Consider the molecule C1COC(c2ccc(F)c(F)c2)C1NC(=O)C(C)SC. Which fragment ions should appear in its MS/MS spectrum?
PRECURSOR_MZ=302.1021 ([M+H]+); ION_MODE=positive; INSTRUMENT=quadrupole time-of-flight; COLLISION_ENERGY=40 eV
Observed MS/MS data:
75.0269|418,127.0358|999,133.0453|62,139.0354|52,140.0309|85,141.0153|105,145.0455|172,153.0519|254,154.0486|64,164.0441|94,165.0518|453,170.0783|342,180.0627|98,182.0784|523,183.0620|48,200.0888|217
